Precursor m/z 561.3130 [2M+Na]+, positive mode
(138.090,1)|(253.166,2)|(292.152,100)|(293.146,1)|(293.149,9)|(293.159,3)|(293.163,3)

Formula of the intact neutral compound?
C14H23NO4
Assign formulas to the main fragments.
292.152 C14H23NNaO4+
Structure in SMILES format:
O1CCCC1(C)CNC(=O)C1CCCC(C(=O)O)C1
MS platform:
Bruker timsTOF Pro 2
Collision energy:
40 eV
CCS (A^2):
220.2
